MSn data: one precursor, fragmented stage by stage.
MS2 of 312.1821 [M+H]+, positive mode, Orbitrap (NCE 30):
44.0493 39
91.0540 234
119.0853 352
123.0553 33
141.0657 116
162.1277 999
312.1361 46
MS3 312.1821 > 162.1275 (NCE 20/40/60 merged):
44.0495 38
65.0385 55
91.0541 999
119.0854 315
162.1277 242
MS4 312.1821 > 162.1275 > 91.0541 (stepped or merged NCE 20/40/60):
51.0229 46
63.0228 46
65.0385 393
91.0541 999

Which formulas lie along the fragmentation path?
C17H22N5O+ -(C6H6N4O)-> C11H16N+ -(C4H9N)-> C7H7+
Question: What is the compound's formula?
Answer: C17H21N5O
Question: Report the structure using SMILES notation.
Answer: CC(CN(C)Cc1nnc2c(=O)n(C)ccn12)c1ccccc1
